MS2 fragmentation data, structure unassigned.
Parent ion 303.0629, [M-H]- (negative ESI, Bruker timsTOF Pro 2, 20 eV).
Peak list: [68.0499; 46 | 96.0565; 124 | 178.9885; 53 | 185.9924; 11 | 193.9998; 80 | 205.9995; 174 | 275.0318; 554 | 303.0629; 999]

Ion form [M-H]-; neutral M computed as 303.0629 + 1.0073 = 304.0702.
Entry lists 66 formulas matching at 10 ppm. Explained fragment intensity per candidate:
C12H12ClF3N4 -0.3 ppm, 100%
C7H18ClN4O5P -0.5 ppm, 100%
C7H9F5N6O2 -1.8 ppm, 100%
Peak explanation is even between C12H12ClF3N4 and C7H9F5N6O2. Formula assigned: C12H12ClF3N4 (-0.3 ppm, RDBE 7).
Working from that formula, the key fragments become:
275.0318 C10H7ClF3N4-, loss of ethylene (C2H4)
205.9995 C8H4ClF3N-, loss of C4H7N3
193.9998 C7H4ClF3N-, loss of C5H7N3
178.9885 C7H3ClF3-, loss of C5H8N4
96.0565 C4H6N3-, loss of C8H5ClF3N
Structural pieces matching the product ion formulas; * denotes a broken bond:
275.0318 *n1nncc1CNc1ccc(Cl)c(C(F)(F)F)c1
205.9995 *CNc1ccc(Cl)c(C(F)(F)F)c1
193.9998 *Nc1ccc(Cl)c(C(F)(F)F)c1
178.9885 *c1ccc(Cl)c(C(F)(F)F)c1
Compound: 4-chloro-N-[(1-ethyl-1H-1,2,3-triazol-5-yl)methyl]-3-(trifluoromethyl)aniline. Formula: C12H12ClF3N4. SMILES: CCn1nncc1CNc1ccc(Cl)c(C(F)(F)F)c1.
